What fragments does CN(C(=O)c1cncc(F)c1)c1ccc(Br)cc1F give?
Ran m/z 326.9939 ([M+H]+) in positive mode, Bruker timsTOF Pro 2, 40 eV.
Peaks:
m_z = { 326.995, 247.069, 229.962, 228.069, 201.967, 188.958, 126.035, 124.020, 97.033, 96.025, 74.041 };
rel = { 27.4, 6.0, 2.7, 2.4, 24.9, 2.5, 100.0, 11.4, 81.1, 21.8, 3.1 };
ion = ["C13H10BrF2N2O+", "C13H9F2N2O+", "C8H6BrFNO+", "C13H9FN2O+", "", "C6H5BrFN+", "C6H5FNO+", "C6H3FNO+", "", "C5H3FN+", ""]
